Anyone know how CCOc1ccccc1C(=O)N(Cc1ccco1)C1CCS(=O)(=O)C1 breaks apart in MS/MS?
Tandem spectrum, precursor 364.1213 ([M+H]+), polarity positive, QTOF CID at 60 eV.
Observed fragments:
81.0338=100 <C5H5O+>|93.0336=5 <C6H5O+>|103.0541=3 <C8H7+>|121.0288=26 <C7H5O2+>|121.0651=5 <C8H9O+>|131.0500=2 <C9H7O+>
CCS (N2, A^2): 179.1
